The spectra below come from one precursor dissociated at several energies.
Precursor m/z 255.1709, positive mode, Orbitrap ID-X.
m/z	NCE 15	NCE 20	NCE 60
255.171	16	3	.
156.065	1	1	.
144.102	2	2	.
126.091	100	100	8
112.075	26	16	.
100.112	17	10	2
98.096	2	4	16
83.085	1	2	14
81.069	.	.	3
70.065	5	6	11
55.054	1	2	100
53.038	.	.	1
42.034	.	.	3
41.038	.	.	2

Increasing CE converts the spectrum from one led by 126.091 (C7H12NO+) to one led by 55.054 (C4H7+).
{"adduct": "[M+H]+", "fragments": "126.091 C7H12NO+, 112.075 C6H10NO+, 100.112 C6H14N+, 98.096 C6H12N+, 83.085 C6H11+, 70.065 C4H8N+, 55.054 C4H7+", "formula": "C13H22N2O3", "smiles": "CC1CCCCN1C(=O)N(CCC(=O)O)C1CC1"}
